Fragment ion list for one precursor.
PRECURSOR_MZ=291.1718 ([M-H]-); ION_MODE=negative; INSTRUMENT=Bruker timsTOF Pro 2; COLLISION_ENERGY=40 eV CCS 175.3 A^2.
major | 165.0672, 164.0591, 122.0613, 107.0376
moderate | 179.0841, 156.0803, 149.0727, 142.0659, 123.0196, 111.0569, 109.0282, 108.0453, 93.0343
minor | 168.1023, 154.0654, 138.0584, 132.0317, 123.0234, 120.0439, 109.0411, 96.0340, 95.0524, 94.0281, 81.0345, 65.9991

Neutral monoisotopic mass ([M-H]-): 291.1718 + 1.0073 = 292.1791 Da
Exam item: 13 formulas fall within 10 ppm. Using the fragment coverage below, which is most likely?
C9H24N8OS -1.0 ppm, 81%
C16H24N2O3 +1.3 ppm, 95%
C9H21FN8O2 +6.6 ppm, 82%
Note: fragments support C16H24N2O3 best. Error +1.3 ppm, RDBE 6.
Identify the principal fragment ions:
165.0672 C8H9N2O2-, loss of C8H14O
164.0591 C8H8N2O2-, loss of C8H15O
122.0613 C7H8NO-, loss of C9H15NO2
108.0453 C6H6NO-, loss of C10H17NO2
107.0376 C6H5NO-, loss of C10H18NO2
Product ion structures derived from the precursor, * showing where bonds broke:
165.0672 *NC(=O)c1c(C)noc1C1CC1
164.0591 *NC(=O)c1c(C)noc1C1CC1
122.0613 *c1c(C)noc1C1CC1
108.0453 *c1noc(C2CC2)c1*
This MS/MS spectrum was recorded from Cc1noc(C2CC2)c1C(=O)NCC(O)C1CCCCC1, which has the formula C16H24N2O3.
